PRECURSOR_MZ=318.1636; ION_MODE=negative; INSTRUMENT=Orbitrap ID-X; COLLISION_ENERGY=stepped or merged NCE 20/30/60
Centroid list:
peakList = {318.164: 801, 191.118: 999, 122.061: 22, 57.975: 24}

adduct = [M-H]-
neutral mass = 319.1718
formula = C17H25N3OS
fragments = 191.118 C11H15N2O-
rdbe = 7
smiles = COc1cccc(N2CCN(C(=S)NC3CCCC3)CC2)c1
name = N-cyclopentyl-4-(3-methoxyphenyl)piperazine-1-carbothioamide
